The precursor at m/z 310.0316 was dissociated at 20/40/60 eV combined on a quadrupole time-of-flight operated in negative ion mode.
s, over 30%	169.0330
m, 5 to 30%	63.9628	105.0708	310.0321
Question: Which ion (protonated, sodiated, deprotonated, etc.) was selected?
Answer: [M-H]-
Question: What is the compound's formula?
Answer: C14H14ClNO3S
Question: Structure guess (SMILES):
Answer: Cc1ccc(S(=O)(=O)Nc2cc(Cl)ccc2O)cc1C
Question: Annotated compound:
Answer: N-(5-chloro-2-hydroxyphenyl)-3,4-dimethylbenzene-1-sulfonamide
